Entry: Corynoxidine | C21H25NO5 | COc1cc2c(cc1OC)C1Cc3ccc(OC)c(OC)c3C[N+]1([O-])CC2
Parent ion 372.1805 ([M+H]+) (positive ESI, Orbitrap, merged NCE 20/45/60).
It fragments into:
121.065 [6] "C8H9O+",
149.059 [30] "C9H9O2+",
150.067 [16] "C9H10O2+",
163.075 [7] "C10H11O2+",
164.083 [22] "C10H12O2+",
165.091 [18] "C10H13O2+",
181.086 [7],
190.086 [15] "C11H12NO2+",
191.094 [6] "C11H13NO2+",
208.097 [11] "C11H14NO3+",
354.170 [24] "C21H24NO4+",
372.180 [100] "C21H26NO5+"
